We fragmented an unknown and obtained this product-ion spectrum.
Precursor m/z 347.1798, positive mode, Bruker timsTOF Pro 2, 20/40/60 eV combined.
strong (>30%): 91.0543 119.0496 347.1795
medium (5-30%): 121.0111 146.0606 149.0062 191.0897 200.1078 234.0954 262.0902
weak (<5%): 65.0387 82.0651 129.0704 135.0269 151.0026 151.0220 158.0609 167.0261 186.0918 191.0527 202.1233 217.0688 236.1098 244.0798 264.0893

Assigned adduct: [M+H]+. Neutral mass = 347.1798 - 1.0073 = 346.1725 Da.
Q: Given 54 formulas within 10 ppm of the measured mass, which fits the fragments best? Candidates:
C17H31O3PS -1.8 ppm, 58%
C19H26N2O2S +3.0 ppm, 95%
C11H22N8O5 +3.5 ppm, 79%
C10H23N10O2P -5.2 ppm, 57%
Result: C19H26N2O2S explains the most MS/MS signal at +3.0 ppm, RDBE 8.
So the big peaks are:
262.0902 C14H16NO2S+, loss of piperidine (C5H11N)
234.0954 C13H16NOS+, loss of C6H11NO
149.0062 C8H5OS+, loss of C11H22N2O
146.0606 C9H8NO+, loss of C10H19NOS
121.0111 C7H5S+, loss of C12H22N2O2
119.0496 C8H7O+, loss of C11H20N2OS
91.0543 C7H7+, loss of C12H20N2O2S; benzyl/tropylium
Verdict: O=C1NCCCCC1SCc1cccc(C(=O)N2CCCCC2)c1 (formula C19H26N2O2S).
